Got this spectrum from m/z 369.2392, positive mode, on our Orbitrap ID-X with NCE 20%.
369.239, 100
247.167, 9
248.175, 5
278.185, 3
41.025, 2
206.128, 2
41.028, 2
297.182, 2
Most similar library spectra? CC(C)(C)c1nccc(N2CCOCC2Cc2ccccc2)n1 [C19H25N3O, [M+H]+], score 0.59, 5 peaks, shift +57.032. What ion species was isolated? [M+H]+. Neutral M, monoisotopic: 368.2325. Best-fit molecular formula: C20H28N6O. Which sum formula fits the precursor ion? C20H29N6O+. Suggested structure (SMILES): c12nc(NC(CC)CO)nc(N(C)Cc3ccccc3)c1ncn2C(C)C. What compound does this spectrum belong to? Aftin-4.
